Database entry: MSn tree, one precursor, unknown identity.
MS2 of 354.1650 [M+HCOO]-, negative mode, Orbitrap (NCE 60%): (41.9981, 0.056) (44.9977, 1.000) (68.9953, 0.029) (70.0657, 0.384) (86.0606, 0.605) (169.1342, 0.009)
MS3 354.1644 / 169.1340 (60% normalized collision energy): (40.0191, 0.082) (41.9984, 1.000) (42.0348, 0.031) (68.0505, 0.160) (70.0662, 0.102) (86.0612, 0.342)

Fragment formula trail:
C14H23F3N3O4-, minus C5H6F3NO3 gives C9H17N2O-
1. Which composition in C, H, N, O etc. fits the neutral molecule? C13H22F3N3O2
2. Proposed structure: O=C(C(C)C)N1CCCN(C(=O)NC(C)C(F)(F)F)CC1
3. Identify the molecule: 4-(2-methylpropanoyl)-N-(1,1,1-trifluoropropan-2-yl)-1,4-diazepane-1-carboxamide
